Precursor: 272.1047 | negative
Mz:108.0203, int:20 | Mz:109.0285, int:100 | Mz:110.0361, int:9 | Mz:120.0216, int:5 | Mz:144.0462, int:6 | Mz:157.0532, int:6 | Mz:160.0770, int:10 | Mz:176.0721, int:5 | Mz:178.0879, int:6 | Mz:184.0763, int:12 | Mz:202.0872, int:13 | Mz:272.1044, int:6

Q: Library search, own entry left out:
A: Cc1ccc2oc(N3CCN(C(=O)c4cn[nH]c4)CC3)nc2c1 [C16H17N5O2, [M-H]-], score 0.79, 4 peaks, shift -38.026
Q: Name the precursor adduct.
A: [M-H]-
Q: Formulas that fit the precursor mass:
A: C6H17ClFN7O2 (+1.3 ppm), C14H15N3O3 (+2.3 ppm), C11H19ClF3NO (+4.6 ppm), C10H19F3NO2P (+5.2 ppm), C9H15F4N3O2 (+7.1 ppm); 24 CHNOPSFCl formulas within 10 ppm
Q: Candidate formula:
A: C14H15N3O3
Q: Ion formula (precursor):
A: C14H14N3O3-
Q: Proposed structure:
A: Oc1cc(NCc2ccc3c(c2)OCCCO3)ncn1
Q: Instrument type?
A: Bruker timsTOF Pro 2
Q: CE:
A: 40 eV
Q: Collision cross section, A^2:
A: 171.6
